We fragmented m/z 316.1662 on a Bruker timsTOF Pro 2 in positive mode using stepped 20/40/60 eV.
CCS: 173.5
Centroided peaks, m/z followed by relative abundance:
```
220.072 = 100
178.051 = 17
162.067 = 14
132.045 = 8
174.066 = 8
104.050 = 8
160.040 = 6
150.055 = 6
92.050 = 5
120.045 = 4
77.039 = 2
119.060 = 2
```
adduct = [M+H]+
precursor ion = C17H22N3O3+
fragments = 220.072 C10H10N3O3+; 162.067 C8H8N3O+; 132.045 C8H6NO+
diagnostic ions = 77.039 = phenyl
formula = C17H21N3O3
rdbe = 9
groups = amide; benzene ring
smiles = CC1CCCC(OCC(=O)Nc2cccc(-c3nnco3)c2)C1
